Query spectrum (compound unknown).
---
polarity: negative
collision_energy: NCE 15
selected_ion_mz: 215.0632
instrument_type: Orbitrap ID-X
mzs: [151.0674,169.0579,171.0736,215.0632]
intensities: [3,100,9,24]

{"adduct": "[M-H]-", "formula": "C9H10F2N2O2", "smiles": "O=C(O)c1c(C(F)F)nc2n1CCCC2"}
